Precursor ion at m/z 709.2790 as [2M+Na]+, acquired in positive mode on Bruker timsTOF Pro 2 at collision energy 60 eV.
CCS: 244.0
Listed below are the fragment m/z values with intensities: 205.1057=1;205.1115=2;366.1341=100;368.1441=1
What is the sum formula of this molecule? C17H18FN5O2. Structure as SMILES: O=C(c1cc2cc(F)ccc2[nH]1)N1CCCC(O)(Cn2ccnn2)C1.
